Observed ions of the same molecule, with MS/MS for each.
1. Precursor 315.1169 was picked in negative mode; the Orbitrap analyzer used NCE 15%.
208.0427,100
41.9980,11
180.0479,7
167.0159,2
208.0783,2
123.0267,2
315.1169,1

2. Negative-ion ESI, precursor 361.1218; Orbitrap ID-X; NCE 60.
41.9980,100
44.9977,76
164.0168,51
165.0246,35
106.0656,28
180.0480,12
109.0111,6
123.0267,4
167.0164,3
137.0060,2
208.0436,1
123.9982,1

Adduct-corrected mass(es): 316.1242 from 315.1169 as [M-H]-, 316.1236 from 361.1218 as [M+HCOO]-.
{"formula": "C17H20N2O2S", "fragments": "from the [M+HCOO]- precursor, 180.0480 C9H10NOS-, 165.0246 C8H7NOS-, 164.0168 C8H6NOS-, 106.0656 C7H8N-, 41.9980 CNO-", "smiles": "CSc1ccc(C(O)CNC(=O)Nc2ccccc2C)cc1"}
